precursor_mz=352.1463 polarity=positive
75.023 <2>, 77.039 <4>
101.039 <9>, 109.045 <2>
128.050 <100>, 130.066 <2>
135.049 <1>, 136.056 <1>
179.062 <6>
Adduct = [M+H]+
Candidate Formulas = C20H18FN3O2 (+2.0 ppm), C8H24F2N7O2PS (-7.9 ppm), C11H25F3N3O2PS (+9.4 ppm); 68 CHNOPSFCl formulas within 10 ppm
Formula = C20H18FN3O2
Diagnostic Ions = 109.045 = fluorobenzyl; 77.039 = phenyl
Rdbe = 13
Groups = amide, aniline nitrogen, benzene ring, pyridine, morpholine, aryl fluoride
Smiles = O=C(Nc1cc(F)cc(N2CCOCC2)c1)c1ccc2ccccc2n1
Name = N-[3-fluoro-5-(morpholin-4-yl)phenyl]quinoline-2-carboxamide
Instrument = Bruker timsTOF Pro 2
Collision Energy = 60 eV
Ccs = 191.1
